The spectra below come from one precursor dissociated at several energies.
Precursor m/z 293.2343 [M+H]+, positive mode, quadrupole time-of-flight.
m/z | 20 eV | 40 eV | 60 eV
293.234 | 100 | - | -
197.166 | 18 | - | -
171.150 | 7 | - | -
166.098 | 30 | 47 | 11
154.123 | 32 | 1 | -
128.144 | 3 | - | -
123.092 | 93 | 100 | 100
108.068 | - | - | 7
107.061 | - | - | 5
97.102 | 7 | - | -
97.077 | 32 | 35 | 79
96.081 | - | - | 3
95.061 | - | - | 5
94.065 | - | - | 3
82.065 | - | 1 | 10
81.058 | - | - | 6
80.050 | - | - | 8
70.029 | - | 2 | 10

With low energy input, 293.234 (C16H29N4O+) is the prominent product ion; with high energy input, 123.092 (C7H11N2+) is.
FRAGMENTS	197.166 C11H21N2O+; 166.098 C8H12N3O+; 154.123 C9H16NO+; 123.092 C7H11N2+; 97.077 C5H9N2+; 70.029 C3H4NO+
FORMULA	C16H28N4O
SMILES	Cc1c(C(C)NC(=O)N(C)CC2CCCCC2)cnn1C
NAME	1-(cyclohexylmethyl)-3-[1-(1,5-dimethyl-1H-pyrazol-4-yl)ethyl]-1-methylurea
